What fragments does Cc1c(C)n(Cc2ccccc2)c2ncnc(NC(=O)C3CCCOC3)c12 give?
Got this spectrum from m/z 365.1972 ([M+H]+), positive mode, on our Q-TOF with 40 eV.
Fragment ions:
# 30-100%
253.145
# 5-30%
91.055, 162.090, 236.119, 254.144, 265.145, 279.125, 365.198
Collision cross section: 188.4
